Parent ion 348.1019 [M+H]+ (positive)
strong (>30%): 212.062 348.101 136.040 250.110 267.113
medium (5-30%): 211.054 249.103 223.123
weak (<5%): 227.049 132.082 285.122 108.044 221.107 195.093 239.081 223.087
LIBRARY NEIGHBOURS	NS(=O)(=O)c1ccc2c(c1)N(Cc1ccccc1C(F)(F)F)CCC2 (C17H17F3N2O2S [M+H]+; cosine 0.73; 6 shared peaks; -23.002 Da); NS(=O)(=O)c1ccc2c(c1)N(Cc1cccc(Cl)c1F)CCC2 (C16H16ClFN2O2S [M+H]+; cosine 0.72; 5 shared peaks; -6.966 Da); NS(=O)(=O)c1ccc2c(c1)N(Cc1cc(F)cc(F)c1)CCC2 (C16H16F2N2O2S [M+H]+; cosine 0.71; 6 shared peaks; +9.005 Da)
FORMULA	C16H17N3O4S
SMILES	NS(=O)(=O)c1ccc2c(c1)N(Cc1ccccc1[N+](=O)[O-])CCC2
INSTRUMENT	Bruker timsTOF Pro 2
COLLISION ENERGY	20 eV
CCS	174.0
